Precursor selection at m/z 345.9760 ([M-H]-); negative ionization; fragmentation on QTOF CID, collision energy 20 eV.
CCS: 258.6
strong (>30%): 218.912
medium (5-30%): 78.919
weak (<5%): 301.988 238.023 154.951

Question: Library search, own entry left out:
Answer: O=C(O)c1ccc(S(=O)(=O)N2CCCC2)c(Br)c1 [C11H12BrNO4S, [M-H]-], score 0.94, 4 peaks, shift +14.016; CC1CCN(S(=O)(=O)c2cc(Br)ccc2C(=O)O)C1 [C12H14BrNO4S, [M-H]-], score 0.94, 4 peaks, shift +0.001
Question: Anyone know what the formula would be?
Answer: C12H14BrNO4S
Question: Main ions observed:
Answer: 218.912 C6H4BrO2S-, 78.919 Br-
Question: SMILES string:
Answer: C=C(C)CN(C)S(=O)(=O)c1cc(Br)ccc1C(=O)O
